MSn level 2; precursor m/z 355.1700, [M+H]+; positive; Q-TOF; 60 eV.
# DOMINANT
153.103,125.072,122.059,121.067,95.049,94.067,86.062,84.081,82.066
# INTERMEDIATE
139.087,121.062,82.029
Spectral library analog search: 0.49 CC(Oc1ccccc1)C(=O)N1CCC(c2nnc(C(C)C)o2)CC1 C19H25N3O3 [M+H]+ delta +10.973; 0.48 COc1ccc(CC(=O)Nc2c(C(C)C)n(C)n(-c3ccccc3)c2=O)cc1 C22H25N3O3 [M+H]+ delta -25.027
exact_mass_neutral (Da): 354.1613
Formula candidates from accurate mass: C18H22N6S (+0.2 ppm), C16H24FN4O2P (+1.8 ppm), C17H26N2O4S (+3.9 ppm), C20H22F4O (+5.8 ppm), C20H20F2N4 (-8.1 ppm); 58 CHNOPSFCl formulas within 10 ppm
State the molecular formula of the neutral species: C17H26N2O4S
Key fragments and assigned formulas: 153.103 C8H13N2O+; 86.062 C4H8NO+; 82.066 C5H8N+
Candidate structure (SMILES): CCc1ccc(C2COCCN2C(=O)NCC2(S(C)=O)CCC2)o1
Substance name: 3-(5-ethylfuran-2-yl)-N-[(1-methanesulfinylcyclobutyl)methyl]morpholine-4-carboxamide
